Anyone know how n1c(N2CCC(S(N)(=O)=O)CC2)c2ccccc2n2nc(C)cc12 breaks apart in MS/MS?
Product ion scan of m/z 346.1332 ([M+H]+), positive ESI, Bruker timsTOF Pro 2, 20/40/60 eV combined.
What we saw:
Major [above 30% of base peak]: 346.134 [C16H20N5O2S+], 265.145 [C16H17N4+], 211.099 [C12H11N4+]
Moderate [5-30%]: 237.114 [C14H13N4+], 225.117, 224.112, 223.099 [C13H11N4+], 197.094, 184.087 [C11H10N3+], 183.081, 143.061
Minor [below 5%]: 196.086
CCS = 178.2
